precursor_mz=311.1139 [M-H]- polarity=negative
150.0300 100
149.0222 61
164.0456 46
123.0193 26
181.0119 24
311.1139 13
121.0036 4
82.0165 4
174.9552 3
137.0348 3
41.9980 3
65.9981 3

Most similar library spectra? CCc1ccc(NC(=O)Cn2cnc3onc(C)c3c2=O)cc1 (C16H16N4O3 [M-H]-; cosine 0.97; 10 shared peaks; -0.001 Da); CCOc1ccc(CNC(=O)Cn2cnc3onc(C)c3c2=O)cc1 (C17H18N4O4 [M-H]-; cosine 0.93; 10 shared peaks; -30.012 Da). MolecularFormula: C16H16N4O3. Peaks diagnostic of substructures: 41.9980 = cyanate. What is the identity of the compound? N-(2,6-DIMETHYLPHENYL)-2-{3-METHYL-4-OXO-4H,5H-[1,2]OXAZOLO[5,4-D]PYRIMIDIN-5-YL}ACETAMIDE. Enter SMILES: Cc1cccc(C)c1NC(=O)Cn1cnc2onc(C)c2c1=O. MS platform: Orbitrap ID-X. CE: NCE 30.
